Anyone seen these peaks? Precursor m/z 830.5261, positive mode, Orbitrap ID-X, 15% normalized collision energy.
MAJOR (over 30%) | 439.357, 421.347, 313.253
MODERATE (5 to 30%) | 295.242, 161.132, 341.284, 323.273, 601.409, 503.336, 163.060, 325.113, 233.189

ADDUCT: [M+NH4]+
NEUTRAL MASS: 812.4922
FORMULA: C43H72O14
FRAGMENTS: 439.357 C30H47O2+; 421.347 C30H45O+; 313.253 C22H33O+; 295.242 C22H31+; 161.132 C12H17+
CLASS: Lipids and lipid-like molecules > Steroids and steroid derivatives > Steroidal glycosides
NAME: Karaviloside V
SMILES: COC1C=C2C(CCC(OC3OC(CO)C(O)C(O)C3O)C2(C)C)C2(C)CCC3(C)C(C(C)C(O)C(C=C(C)C)OC4OC(CO)C(O)C(O)C4O)CCC3(C)C12
MAIN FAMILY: Cucurbitaceae
